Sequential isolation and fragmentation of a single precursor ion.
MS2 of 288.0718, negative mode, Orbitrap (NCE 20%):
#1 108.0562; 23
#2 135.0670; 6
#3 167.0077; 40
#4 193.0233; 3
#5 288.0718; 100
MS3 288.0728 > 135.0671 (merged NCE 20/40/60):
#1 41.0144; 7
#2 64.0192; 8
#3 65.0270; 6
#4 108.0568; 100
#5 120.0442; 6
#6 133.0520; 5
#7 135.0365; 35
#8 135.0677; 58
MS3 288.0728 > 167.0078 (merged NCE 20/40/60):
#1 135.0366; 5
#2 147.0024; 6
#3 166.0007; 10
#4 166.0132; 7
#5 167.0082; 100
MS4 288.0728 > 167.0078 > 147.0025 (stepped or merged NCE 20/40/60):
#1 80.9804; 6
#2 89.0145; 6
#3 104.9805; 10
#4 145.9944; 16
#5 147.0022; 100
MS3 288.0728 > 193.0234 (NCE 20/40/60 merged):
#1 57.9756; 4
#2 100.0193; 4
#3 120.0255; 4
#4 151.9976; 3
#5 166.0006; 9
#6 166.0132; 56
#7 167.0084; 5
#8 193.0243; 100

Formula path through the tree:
C13H11FN5S- -(C7H4FNS)-> C6H7N4-
C13H11FN5S- -(C6H7N3)-> C7H4FN2S- -(FH)-> C7H3N2S-
C13H11FN5S- -(C4H5N3)-> C9H6FN2S-
The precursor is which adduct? [M-H]-. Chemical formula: C13H12FN5S. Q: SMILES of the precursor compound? Cc1nc(C2CN(c3nc4cccc(F)c4s3)C2)n[nH]1.
